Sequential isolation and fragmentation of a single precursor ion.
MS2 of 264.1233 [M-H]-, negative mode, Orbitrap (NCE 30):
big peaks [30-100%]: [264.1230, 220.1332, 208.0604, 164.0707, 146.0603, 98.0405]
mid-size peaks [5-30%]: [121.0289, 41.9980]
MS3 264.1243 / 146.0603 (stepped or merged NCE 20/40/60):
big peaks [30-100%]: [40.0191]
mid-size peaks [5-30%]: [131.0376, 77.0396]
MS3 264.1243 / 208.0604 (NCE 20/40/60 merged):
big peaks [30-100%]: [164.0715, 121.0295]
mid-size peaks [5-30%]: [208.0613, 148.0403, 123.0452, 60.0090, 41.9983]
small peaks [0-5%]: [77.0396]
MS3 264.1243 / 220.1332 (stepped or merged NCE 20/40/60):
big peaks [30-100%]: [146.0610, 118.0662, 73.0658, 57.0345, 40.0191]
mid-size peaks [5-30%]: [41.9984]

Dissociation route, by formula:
C14H18NO4-, minus C5H10O3 gives C9H8NO-
C14H18NO4-, minus C4H8 gives C10H10NO4-
C14H18NO4-, minus CO2 gives C13H18NO2-
- What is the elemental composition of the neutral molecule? C14H19NO4
- Assigned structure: CC(NC(=O)OC(C)(C)C)c1ccc(C(=O)O)cc1
